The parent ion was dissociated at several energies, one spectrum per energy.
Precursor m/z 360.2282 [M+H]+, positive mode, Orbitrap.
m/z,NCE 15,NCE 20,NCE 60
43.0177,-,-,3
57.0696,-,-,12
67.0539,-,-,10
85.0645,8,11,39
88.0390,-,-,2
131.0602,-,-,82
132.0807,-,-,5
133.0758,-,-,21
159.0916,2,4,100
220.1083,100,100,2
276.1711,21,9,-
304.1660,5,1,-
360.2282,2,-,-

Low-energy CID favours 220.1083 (C11H14N3O2+), whereas high-energy CID favours 159.0916 (C10H11N2+).
- what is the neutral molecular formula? C20H29N3O3
- Molecular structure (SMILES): CC(Cc1cccc2c1cnn2C1CCCCO1)NC(=O)OC(C)(C)C
